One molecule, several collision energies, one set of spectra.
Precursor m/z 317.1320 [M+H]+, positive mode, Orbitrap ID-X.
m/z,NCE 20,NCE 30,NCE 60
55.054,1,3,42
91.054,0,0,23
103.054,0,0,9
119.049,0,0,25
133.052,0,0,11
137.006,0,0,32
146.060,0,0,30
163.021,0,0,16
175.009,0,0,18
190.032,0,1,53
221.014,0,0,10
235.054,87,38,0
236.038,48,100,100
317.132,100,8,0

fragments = 235.054 C11H11N2O2S+, 190.032 C10H8NOS+, 175.009 C9H5NOS+, 91.054 C7H7+, 55.054 C4H7+
formula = C17H20N2O2S
smiles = COc1ccccc1-c1nc(C(=O)NC2CCCCC2)cs1
